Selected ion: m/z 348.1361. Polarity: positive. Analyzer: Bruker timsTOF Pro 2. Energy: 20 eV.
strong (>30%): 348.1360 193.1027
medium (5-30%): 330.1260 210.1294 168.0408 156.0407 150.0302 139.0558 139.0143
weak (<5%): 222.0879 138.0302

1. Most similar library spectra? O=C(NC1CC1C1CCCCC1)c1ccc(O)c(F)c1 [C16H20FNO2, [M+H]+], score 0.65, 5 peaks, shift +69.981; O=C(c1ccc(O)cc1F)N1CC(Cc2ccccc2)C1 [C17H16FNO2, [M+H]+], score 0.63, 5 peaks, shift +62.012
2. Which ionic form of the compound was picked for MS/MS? [M+H]+
3. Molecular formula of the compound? C17H18FN3O4
4. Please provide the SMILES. COc1c(F)cccc1CC1CCCN1C(=O)c1cc(C(=O)O)[nH]n1
